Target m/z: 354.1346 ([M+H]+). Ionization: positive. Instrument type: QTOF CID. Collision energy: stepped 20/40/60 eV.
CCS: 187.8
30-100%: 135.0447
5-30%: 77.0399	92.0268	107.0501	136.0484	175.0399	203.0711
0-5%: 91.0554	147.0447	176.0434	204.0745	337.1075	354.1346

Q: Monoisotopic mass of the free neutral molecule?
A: 353.1263
Q: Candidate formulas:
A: C20H19NO5 (+2.8 ppm), C14H24ClNO7 (+9.0 ppm), C14H24FNO6S (-9.9 ppm); 73 CHNOPSFCl formulas within 10 ppm
Q: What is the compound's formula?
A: C20H19NO5
Q: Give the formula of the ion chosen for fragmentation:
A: C20H20NO5+
Q: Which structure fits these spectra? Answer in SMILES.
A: CCOC(=O)c1oc2ccccc2c1CNC(=O)c1ccc(OC)cc1
